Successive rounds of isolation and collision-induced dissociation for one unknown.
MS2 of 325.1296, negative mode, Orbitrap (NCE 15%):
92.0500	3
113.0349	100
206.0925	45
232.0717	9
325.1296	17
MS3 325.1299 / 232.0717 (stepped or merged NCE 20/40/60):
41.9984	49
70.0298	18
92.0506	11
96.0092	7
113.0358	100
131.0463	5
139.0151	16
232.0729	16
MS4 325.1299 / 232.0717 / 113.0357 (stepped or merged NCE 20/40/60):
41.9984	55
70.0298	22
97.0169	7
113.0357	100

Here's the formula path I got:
C17H17N4O3-, minus C6H7N gives C11H10N3O3-, minus C7H5NO gives C4H5N2O2-
1. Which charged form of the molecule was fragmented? [M-H]-
2. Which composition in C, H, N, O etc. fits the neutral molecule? C17H18N4O3
3. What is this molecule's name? 2-(4-anilino-4-oxobutanoyl)-N-phenylhydrazinecarboxamide
4. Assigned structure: O=C(CCC(=O)Nc1ccccc1)NNC(=O)Nc1ccccc1
